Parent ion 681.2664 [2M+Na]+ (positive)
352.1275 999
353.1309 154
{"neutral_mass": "329.1376", "formula": "C17H19N3O4", "fragments": "352.1275 C17H19N3NaO4+", "instrument": "Bruker timsTOF Pro 2", "collision_energy": "40 eV", "ccs": "250.4"}
